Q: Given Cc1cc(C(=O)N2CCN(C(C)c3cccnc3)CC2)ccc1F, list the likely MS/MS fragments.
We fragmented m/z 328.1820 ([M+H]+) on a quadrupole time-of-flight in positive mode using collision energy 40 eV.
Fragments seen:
106.0655:999[C7H8N+] 137.0402:701[C8H6FO+] 108.0811:193[C7H10N+] 109.0450:104[C7H6F+] 78.0342:85[C5H4N+] 77.0389:46[C6H5+] 79.0545:40[C6H7+] 93.0580:27 80.0498:24[C5H6N+]
Collision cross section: 183.6
